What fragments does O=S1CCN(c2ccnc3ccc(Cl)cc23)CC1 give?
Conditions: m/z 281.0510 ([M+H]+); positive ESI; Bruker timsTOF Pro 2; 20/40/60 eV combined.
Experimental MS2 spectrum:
strong (above 30% of base peak) at m/z 178.042, 205.052, 281.051.
medium (5-30%) at m/z 77.006, 102.038, 143.074, 156.069, 163.019, 169.076, 177.035, 179.040, 191.037, 203.037, 211.993, 231.068, 237.025.
CCS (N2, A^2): 160.9
